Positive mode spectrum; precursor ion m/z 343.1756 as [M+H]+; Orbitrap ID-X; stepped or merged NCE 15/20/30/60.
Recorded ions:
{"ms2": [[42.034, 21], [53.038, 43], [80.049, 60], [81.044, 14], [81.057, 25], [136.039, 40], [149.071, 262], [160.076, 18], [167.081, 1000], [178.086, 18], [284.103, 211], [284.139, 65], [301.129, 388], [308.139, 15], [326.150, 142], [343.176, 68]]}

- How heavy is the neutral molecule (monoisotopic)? 342.1692
- The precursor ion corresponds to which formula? C18H23N4O3+
- Which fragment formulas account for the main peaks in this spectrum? 326.150 C18H20N3O3+; 301.129 C15H17N4O3+; 284.139 C16H18N3O2+; 284.103 C15H14N3O3+; 149.071 C8H9N2O+
- What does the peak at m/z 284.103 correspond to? C15H14N3O3+
- What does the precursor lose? H3N (ammonia) to 326.150, C3H6 (propene) to 301.129
- Which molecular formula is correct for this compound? C18H22N4O3
- How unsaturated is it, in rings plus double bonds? 10
- What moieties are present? amide, benzene ring, pyrazole
- Which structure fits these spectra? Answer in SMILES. CC(C)Oc1ccc(NC(=O)c2cc(C3CC3)n(C)n2)cc1C(N)=O
